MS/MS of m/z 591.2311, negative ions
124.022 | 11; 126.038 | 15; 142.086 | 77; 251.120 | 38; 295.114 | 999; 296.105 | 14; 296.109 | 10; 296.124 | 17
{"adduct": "[2M-H]-", "neutral_mass": "296.1195", "formula": "C14H20N2O3S", "fragments": "142.086 C7H12NO2-", "groups": "carboxylic acid; amide; piperidine; thiazole", "smiles": "Cc1nc(CCC(=O)N2CCC(CC(=O)O)CC2)cs1", "name": "2-{1-[3-(2-methyl-1,3-thiazol-4-yl)propanoyl]piperidin-4-yl}acetic acid", "instrument": "Bruker timsTOF Pro 2", "collision_energy": "40 eV", "ccs": "240.5"}
